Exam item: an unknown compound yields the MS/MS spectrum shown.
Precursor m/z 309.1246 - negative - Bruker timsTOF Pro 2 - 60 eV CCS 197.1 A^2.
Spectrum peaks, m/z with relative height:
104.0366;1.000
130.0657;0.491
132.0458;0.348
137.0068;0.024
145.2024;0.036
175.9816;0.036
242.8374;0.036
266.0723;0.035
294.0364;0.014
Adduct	[M-H]-
Formula	C18H18N2O3
Groups	carboxylic acid, amide, benzene ring, pyridine
Smiles	O=C(O)c1cncc(C(=O)N2CCCCCc3ccccc32)c1
Name	5-(1,2,3,4,5,6-hexahydro-1-benzazocine-1-carbonyl)pyridine-3-carboxylic acid
